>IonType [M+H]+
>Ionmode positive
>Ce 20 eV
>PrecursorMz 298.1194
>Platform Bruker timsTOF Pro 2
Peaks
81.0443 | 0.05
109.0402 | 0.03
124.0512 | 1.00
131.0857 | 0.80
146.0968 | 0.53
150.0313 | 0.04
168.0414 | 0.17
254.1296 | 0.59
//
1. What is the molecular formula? C16H15N3O3
2. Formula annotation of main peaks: 254.1296 C15H16N3O+; 168.0414 C6H6N3O3+; 150.0313 C6H4N3O2+; 146.0968 C10H12N+; 131.0857 C10H11+; 124.0512 C5H6N3O+; 109.0402 C5H5N2O+; 81.0443 C4H5N2+
3. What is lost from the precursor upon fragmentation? CO2 (carbon dioxide) to 254.1296
4. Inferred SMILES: n1ccnc(C(=O)NC2CCCc3ccccc32)c1C(=O)O
